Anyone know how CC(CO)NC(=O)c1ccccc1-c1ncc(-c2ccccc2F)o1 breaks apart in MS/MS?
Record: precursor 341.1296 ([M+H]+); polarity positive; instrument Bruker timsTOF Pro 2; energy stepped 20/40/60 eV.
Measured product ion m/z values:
- tall [over 30%]: 266.0630 [C16H9FNO2+]
- medium [5 to 30%]: 104.0260 [C7H4O+]; 105.0335 [C7H5O+]; 323.1199 [C19H16FN2O2+]; 341.1312 [C19H18FN2O3+]
- short [up to 5%]: 76.0314; 123.0246; 265.0784 [C16H10FN2O+]
